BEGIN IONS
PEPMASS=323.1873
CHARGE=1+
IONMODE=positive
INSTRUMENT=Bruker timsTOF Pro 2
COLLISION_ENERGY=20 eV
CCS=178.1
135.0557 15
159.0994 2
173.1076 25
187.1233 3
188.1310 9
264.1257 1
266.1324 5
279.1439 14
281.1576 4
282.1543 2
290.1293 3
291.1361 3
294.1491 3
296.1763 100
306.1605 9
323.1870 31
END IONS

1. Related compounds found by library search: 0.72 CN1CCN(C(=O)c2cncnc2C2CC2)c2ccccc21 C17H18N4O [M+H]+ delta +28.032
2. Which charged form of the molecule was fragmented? [M+H]+
3. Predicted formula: C19H22N4O
4. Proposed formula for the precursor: C19H23N4O+
5. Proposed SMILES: c1ccc2c(c1C)N(C1CC1)CCN2C(=O)c1cncnc1CC
6. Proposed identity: 4-cyclopropyl-1-(4-ethylpyrimidine-5-carbonyl)-5-methyl-1,2,3,4-tetrahydroquinoxaline
